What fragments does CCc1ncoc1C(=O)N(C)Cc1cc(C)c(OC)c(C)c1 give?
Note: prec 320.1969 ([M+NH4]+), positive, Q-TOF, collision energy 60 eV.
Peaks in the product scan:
dominant	91.055 [C7H7+] 117.070 [C9H9+]
intermediate	105.070 [C8H9+] 115.055 [C9H7+] 129.071 [C10H9+] 131.086 [C10H11+] 190.159
CCS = 180.2
